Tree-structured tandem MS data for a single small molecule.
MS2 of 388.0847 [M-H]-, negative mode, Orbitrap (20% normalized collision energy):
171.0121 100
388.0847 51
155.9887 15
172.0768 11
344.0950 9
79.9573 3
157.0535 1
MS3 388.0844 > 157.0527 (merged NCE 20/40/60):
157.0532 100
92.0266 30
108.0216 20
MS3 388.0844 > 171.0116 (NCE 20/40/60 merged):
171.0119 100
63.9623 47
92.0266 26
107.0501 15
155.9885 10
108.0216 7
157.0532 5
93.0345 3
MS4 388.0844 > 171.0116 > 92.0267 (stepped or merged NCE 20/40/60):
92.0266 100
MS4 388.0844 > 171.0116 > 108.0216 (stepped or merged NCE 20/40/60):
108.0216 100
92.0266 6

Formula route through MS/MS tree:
C19H18NO6S- -(C9H11O5S)-> C10H7NO-
C19H18NO6S- -(C12H11NO3)-> C7H7O3S- -(CH3O2S)-> C6H4O-
- Predicted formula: C19H19NO6S
- Write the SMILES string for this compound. COc1ccc(S(=O)(=O)n2cc(CCC(=O)O)c3cc(OC)ccc32)cc1
- Name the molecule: Indeglitazar
